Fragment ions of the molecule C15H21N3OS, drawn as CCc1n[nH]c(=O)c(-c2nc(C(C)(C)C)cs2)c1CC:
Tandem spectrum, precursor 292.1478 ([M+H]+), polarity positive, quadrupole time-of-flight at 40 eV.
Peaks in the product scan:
high (30-100%):
192.0850	276.1168	277.1236	292.1483
mid (5-30%):
178.0980	194.0901	236.0859	248.0858	262.1010
low (0-5%):
81.0702	136.0224	142.0691	177.0610	182.0641	205.0802	220.0803	234.0706	237.1065	249.0947
CCS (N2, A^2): 167.1
